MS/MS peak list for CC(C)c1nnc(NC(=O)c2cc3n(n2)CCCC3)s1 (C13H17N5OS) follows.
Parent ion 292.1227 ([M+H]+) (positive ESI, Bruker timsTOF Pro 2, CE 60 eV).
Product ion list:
149.0716 100 C8H9N2O+
91.0543 7
79.0181 8
77.0389 12
